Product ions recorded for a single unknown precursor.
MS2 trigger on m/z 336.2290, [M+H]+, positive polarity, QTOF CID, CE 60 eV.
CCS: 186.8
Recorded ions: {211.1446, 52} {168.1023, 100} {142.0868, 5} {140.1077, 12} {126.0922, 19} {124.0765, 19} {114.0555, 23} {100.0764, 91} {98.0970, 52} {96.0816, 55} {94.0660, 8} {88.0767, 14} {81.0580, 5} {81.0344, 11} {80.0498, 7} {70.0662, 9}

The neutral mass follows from [M+H]+ as 336.2290 - 1.0073 = 335.2217 Da.
Got 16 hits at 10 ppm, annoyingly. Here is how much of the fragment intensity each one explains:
C18H29N3O3 +2.5 ppm, 100%
C12H30N7O2P +5.6 ppm, 100%
C11H26FN9O2 +7.1 ppm, 100%
Candidate C18H29N3O3 preferred (+2.5 ppm, RDBE 6); candidates such as C12H30N7O2P achieve the same coverage only with more heteroatom kinds.
What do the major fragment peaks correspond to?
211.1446 C11H19N2O2+, loss of C7H11NO
168.1023 C9H14NO2+, loss of C9H16N2O
126.0922 C7H12NO+, loss of C11H18N2O2
114.0555 C5H8NO2+, loss of C13H22N2O
100.0764 C5H10NO+, loss of C13H20N2O2; methylene-morpholinium
98.0970 C6H12N+, loss of C12H18N2O3
96.0816 C6H10N+, loss of C12H20N2O3
So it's CC(C)(C)c1cnc(CN2CCCC(C(=O)N3CCOCC3)C2)o1, which fits C18H29N3O3.
